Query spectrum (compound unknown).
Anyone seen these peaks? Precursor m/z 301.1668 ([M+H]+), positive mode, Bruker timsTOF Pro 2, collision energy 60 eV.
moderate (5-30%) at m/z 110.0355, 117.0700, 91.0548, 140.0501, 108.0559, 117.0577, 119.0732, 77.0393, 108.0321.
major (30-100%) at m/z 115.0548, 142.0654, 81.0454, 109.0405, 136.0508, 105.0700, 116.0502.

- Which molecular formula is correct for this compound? C16H20N4O2
- Give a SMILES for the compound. COCCn1cc(NC(=O)N2CCc3ccccc3C2)cn1
